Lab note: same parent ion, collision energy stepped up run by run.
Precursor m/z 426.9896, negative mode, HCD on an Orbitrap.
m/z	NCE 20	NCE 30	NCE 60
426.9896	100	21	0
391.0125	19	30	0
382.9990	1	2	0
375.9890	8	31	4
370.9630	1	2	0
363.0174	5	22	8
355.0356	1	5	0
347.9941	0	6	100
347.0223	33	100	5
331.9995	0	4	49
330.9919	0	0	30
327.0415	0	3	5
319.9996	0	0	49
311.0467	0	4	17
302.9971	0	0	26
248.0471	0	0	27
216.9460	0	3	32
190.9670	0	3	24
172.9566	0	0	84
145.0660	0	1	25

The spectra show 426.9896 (C19H14Cl3O5-) as the strongest signal at low energy, with 347.9941 (C17H10Cl2O4-) taking its place at high energy.
{"adduct": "[M-H]-", "fragments": "391.0125 C19H13Cl2O5-; 375.9890 C18H10Cl2O5-; 363.0174 C18H13Cl2O4-; 347.9941 C17H10Cl2O4-; 347.0223 C18H13Cl2O3-; 331.9995 C17H10Cl2O3-; 311.0467 C18H12ClO3-; 216.9460 C8H3Cl2O3-", "formula": "C19H15Cl3O5", "class": "Depsides and depsidones", "np_class": "Polyketides > Aromatic polyketides > Depsidones", "smiles": "Clc1c(O)c(Cl)c(C)c2c1Oc1c(c(C)c(O)c(Cl)c1C(C)=CC)OC2=O", "name": "Ustin", "main_family": "Trichocomaceae"}
